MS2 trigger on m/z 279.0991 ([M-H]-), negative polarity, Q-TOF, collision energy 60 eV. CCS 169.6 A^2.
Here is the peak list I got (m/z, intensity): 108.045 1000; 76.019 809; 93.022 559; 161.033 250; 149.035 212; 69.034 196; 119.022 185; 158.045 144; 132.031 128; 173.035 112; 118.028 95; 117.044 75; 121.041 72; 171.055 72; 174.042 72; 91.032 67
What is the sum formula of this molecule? C13H16N2O5. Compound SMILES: COc1ccc(C(=O)N2CCC(O)(C(=O)O)CC2)cn1.
